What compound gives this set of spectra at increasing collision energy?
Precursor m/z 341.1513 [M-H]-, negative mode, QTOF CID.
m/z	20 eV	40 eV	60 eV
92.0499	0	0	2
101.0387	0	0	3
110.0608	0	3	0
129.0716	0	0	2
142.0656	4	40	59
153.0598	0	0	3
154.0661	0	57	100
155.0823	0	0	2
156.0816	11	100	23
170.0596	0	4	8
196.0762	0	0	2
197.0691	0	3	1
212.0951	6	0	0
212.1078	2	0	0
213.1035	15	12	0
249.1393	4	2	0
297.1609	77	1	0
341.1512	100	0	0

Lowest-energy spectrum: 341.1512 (C19H21N2O4-) on top. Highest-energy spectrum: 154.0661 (C11H8N-) on top.
{"formula": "C19H22N2O4", "smiles": "Cn1c(C(=O)N(CC(=O)O)C2CCOCC2)ccc1-c1ccccc1", "name": "2-[1-(1-methyl-5-phenyl-1H-pyrrol-2-yl)-N-(oxan-4-yl)formamido]acetic acid"}
